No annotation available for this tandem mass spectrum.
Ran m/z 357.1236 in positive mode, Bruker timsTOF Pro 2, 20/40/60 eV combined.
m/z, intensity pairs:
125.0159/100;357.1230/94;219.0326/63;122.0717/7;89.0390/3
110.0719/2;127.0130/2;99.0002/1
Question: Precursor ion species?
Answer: [M+H]+
Question: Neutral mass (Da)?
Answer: 356.1152
Question: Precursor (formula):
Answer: C17H18ClN6O+
Question: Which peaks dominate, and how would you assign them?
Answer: 219.0326 C11H8ClN2O+; 125.0159 C7H6Cl+; 122.0717 C6H8N3+
Question: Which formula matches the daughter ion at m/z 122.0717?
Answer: C6H8N3+
Question: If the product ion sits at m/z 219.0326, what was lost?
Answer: C6H10N4
Question: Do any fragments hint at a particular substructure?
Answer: 125.0159 = chlorobenzyl
Question: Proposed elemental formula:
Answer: C17H17ClN6O
Question: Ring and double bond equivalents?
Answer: 12
Question: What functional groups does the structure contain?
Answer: amide; benzene ring; pyrazole; aryl chloride
Question: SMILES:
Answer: O=C(NCc1nnc2n1CCC2)c1cnn(Cc2ccccc2Cl)c1
